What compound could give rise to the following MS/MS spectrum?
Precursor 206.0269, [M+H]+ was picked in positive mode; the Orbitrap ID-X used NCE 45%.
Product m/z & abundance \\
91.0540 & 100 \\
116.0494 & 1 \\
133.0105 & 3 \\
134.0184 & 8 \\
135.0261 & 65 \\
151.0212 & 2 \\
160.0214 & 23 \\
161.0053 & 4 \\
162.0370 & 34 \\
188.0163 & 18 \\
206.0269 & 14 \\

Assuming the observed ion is [M+H]+, M is 206.0269 - 1.0073 = 205.0196 Da.
Neutral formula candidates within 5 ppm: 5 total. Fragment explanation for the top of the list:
C10H7NO2S -0.6 ppm, 100%
C4H6F3NO5 -0.9 ppm, 32%
C8HF2N5 -1.8 ppm, 0%
Result: C10H7NO2S explains the most MS/MS signal at -0.6 ppm, RDBE 8.
Interpreting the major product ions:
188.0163 C10H6NOS+, loss of water (H2O)
162.0370 C9H8NS+, loss of carbon dioxide (CO2)
160.0214 C9H6NS+, loss of formic acid (or H2O + CO) (CH2O2)
Explained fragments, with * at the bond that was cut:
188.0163 *C(=O)c1cccc(-c2cscn2)c1
162.0370 *c1cccc(-c2cscn2)c1
160.0214 *c1cccc(-c2cscn2)c1
Spectrum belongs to 3-(1,3-thiazol-4-yl)benzoic acid (C10H7NO2S); structure given as O=C(O)c1cccc(-c2cscn2)c1.
